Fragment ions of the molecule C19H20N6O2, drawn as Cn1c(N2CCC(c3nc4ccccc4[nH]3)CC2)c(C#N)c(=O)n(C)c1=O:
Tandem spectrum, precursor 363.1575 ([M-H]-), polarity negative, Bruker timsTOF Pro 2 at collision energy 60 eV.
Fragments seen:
strong (>30%): 65.015 122.036 [C5H4N3O-] 171.093 [C11H11N2-] 177.042 [C7H5N4O2-] 179.058 [C7H7N4O2-]
medium (5-30%): 117.046 [C7H5N2-] 143.061 [C9H7N2-] 156.069 [C10H8N2-]
CCS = 190.4
